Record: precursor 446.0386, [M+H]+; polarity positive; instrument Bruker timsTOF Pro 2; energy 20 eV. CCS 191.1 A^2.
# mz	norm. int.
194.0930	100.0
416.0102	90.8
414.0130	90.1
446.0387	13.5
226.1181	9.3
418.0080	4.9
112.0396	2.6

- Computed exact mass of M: 445.0307
- What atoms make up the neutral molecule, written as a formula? C16H20BrN3O5S
- Note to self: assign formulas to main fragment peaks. 414.0130 C15H17BrN3O4S+; 226.1181 C10H16N3O3+; 194.0930 C9H12N3O2+
- What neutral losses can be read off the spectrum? CH4O (methanol) to 414.0130
- Name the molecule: methyl N-(3-{3-[2-(4-bromobenzenesulfonyl)propan-2-yl]-1,2,4-oxadiazol-5-yl}propyl)carbamate
- Structure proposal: COC(=O)NCCCc1nc(C(C)(C)S(=O)(=O)c2ccc(Br)cc2)no1
